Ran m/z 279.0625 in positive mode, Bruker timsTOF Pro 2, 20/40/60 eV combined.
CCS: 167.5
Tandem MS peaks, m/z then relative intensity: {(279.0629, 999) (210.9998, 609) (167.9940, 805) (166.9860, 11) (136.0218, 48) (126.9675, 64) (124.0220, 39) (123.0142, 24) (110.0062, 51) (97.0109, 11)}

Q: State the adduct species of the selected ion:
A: [M+H]+
Q: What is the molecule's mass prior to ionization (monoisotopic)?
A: 278.0548
Q: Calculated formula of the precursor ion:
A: C13H15N2OS2+
Q: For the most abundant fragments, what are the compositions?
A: 210.9998 C8H7N2OS2+, 167.9940 C7H6NS2+
Q: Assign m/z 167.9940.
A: C7H6NS2+
Q: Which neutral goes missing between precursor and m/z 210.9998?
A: C5H8
Q: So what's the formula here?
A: C13H14N2OS2
Q: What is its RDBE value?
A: 8
Q: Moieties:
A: amide, thiophene, thiazole
Q: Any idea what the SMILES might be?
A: CC(NC(=O)c1cnc(-c2ccsc2)s1)C1CC1
